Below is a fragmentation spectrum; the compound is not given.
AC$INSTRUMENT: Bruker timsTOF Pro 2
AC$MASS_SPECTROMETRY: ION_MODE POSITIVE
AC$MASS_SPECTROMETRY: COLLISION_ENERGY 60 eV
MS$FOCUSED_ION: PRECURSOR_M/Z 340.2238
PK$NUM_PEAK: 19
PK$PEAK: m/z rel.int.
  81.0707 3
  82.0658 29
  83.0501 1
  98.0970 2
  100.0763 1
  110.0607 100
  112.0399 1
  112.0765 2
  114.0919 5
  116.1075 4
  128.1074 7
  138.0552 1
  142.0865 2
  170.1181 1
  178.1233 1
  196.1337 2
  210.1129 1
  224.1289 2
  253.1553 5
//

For [M+H]+ the neutral molecule weighs 340.2238 - 1.0073 = 339.2165.
Got 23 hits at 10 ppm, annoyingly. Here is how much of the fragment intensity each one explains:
C17H29N3O4 +2.1 ppm, 100%
C15H26FN7O -5.2 ppm, 91%
C10H26FN9O3 +6.7 ppm, 40%
C22H29NO2 -9.7 ppm, 95%
Only C17H29N3O4 explains m/z 253.1553, assigning it to C13H21N2O3+; C22H29NO2 does not.
Most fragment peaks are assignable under C17H29N3O4, so it is kept (+2.1 ppm, RDBE 5).
Peak-by-peak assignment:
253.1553 C13H21N2O3+, loss of morpholine (C4H9NO)
128.1074 C7H14NO+, loss of C10H16N2O3
116.1075 C6H14NO+, loss of C11H16N2O3
114.0919 C6H12NO+, loss of C11H18N2O3
110.0607 C6H8NO+, loss of C11H22N2O3
82.0658 C5H8N+, loss of C12H22N2O4
So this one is 4-[4-(hydroxymethyl)piperidine-1-carbonyl]-1-[2-(morpholin-4-yl)ethyl]pyrrolidin-2-one, C17H29N3O4, with SMILES O=C1CC(C(=O)N2CCC(CO)CC2)CN1CCN1CCOCC1.
